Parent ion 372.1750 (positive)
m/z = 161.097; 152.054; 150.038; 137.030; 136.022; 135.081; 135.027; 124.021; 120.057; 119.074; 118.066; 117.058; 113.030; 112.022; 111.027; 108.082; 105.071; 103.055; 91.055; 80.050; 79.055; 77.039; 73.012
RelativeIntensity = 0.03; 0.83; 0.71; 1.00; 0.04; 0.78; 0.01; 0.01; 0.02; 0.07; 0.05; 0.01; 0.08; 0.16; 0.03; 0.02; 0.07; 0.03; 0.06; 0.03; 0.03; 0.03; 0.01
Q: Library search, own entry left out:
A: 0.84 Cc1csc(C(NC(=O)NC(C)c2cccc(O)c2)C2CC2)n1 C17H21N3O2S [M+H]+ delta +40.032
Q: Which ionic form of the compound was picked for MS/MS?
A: [M+H]+
Q: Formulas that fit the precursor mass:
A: C11H26ClN7O5 (-1.8 ppm), C20H25N3O2S (+2.6 ppm), C17H23F2N3O4 (+5.6 ppm), C13H22FN9OS (+6.8 ppm), C19H24F3NO3 (-8.4 ppm); 69 CHNOPSFCl formulas within 10 ppm
Q: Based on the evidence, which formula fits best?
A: C20H25N3O2S
Q: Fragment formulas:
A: 152.054 C8H10NS+; 150.038 C8H8NS+; 137.030 C7H7NS+; 135.081 C9H11O+; 119.074 C8H9N+; 113.030 C5H7NS+; 112.022 C5H6NS+; 105.071 C8H9+
Q: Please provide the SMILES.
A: COc1ccc2c(c1)CCCN(C(=O)NC(c1nc(C)cs1)C1CC1)C2
Q: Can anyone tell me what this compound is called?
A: N-[cyclopropyl(4-methyl-1,3-thiazol-2-yl)methyl]-7-methoxy-2,3,4,5-tetrahydro-1H-2-benzazepine-2-carboxamide
Q: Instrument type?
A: Bruker timsTOF Pro 2
Q: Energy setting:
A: 60 eV
Q: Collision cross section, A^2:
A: 187.2
